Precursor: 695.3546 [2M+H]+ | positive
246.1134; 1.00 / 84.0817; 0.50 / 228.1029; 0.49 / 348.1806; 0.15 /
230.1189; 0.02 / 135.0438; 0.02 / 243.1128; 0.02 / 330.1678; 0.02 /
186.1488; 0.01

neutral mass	347.1733
formula	C19H25NO5
fragments	348.1806 C19H26NO5+; 246.1134 C14H16NO3+; 228.1029 C14H14NO2+; 84.0817 C5H10N+
diagnostic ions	84.0817 = tetrahydropyridinium (piperidine type)
smiles	O=C(O)c1cccc(CC(=O)N2CCC(OCC3CCCO3)CC2)c1
instrument	Bruker timsTOF Pro 2
collision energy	60 eV
ccs	256.9
